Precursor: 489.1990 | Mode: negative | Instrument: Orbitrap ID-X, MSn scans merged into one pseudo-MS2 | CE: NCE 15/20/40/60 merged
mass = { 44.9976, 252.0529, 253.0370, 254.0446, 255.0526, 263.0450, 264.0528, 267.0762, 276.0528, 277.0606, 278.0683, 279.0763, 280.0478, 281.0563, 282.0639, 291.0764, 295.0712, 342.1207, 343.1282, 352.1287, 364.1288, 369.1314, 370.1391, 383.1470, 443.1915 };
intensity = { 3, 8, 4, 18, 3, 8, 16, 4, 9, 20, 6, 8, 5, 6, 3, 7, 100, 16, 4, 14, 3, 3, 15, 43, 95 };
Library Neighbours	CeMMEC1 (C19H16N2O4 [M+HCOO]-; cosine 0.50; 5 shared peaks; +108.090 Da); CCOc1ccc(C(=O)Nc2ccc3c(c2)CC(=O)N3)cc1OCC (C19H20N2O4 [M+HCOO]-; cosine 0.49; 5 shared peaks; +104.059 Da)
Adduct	[M+HCOO]-
Formula	C22H28N4O6
Fragments	443.1915 C22H27N4O6-, 370.1391 C19H20N3O5-, 352.1287 C19H18N3O4-, 295.0712 C16H11N2O4-, 291.0764 C17H11N2O3-, 279.0763 C16H11N2O3-, 277.0606 C16H9N2O3-, 263.0450 C15H7N2O3-
Neutral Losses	CH2O2 (formic acid from the adduct) to 443.1915
Name	mitoxantrone
Smiles	O=C1c2c(O)ccc(O)c2C(=O)c2c(NCCNCCO)ccc(NCCNCCO)c21
